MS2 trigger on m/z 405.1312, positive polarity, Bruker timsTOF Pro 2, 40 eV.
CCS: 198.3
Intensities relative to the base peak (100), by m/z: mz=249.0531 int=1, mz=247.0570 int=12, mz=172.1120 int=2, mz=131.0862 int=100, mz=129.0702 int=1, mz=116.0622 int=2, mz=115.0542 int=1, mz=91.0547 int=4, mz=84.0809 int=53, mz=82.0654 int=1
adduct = [M+H]+
formula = C20H24N2O3S2
smiles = O=C(Cc1ccc2c(c1)CCC2)N1CCC(NS(=O)(=O)c2cccs2)CC1
